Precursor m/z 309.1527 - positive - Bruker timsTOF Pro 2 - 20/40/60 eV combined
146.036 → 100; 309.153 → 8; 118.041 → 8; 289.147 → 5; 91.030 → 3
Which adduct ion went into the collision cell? [M+H]+. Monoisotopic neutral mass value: 308.1449. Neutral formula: C15H18F2N4O. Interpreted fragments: 289.147 C15H18FN4O+, 146.036 C7H4N3O+. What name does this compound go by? N-[1-(4,4-difluorocyclohexyl)ethyl]pyrazolo[1,5-a]pyrimidine-3-carboxamide. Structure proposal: CC(NC(=O)c1cnn2cccnc12)C1CCC(F)(F)CC1.
